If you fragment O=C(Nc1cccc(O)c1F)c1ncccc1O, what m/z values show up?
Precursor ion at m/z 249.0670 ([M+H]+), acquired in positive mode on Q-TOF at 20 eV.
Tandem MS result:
intense at m/z 122.024; 94.030.
moderate at m/z 249.068 [C12H10FN2O3+]; 231.057 [C12H8FN2O2+]; 128.051 [C6H7FNO+].
faint at m/z 140.035; 112.040.
Ion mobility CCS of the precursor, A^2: 153.8
